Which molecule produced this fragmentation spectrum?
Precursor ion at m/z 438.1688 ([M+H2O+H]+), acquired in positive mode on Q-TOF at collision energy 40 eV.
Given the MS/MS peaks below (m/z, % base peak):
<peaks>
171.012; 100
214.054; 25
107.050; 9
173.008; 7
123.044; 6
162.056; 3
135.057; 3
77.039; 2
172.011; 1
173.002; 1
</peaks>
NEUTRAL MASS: 419.1515
PRECURSOR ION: C20H28N3O6S+
FORMULA: C20H25N3O5S
SMILES: CCOc1ncccc1C(=O)Nc1ccc(OC)c(S(=O)(=O)N2CCCCC2)c1
